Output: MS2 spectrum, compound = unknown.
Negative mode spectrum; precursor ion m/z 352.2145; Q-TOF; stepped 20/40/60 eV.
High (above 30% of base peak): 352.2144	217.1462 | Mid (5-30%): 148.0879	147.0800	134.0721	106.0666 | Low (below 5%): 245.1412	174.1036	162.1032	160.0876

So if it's [M-H]-, the molecule itself is 352.2145 + 1.0073 = 353.2218 Da.
The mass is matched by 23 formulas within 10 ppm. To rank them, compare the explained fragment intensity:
C20H27N5O +0.6 ppm, 100%
C17H28FN5O2 -2.6 ppm, 100%
C18H32N3O2P -4.1 ppm, 100%
C19H32ClN3O -4.6 ppm, 100%
Rather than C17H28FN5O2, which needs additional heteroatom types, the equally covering C20H27N5O is selected (+0.6 ppm, RDBE 10).
Top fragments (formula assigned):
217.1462 C12H17N4-, loss of C8H9NO
148.0879 C8H10N3-, loss of C12H16N2O
147.0800 C10H11O-, loss of C10H15N5
134.0721 C7H8N3-, loss of C13H18N2O
106.0666 C7H8N-, loss of C13H18N4O
Fragment-to-structure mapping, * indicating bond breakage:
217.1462 *C(C)N1CCC(c2n[nH]c(C3CC3)n2)CC1
106.0666 *N(C)c1ccccc1
Match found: C20H27N5O / C1(c2n[nH]c(C3CC3)n2)CCN(C(C)C(=O)N(C)c2ccccc2)CC1
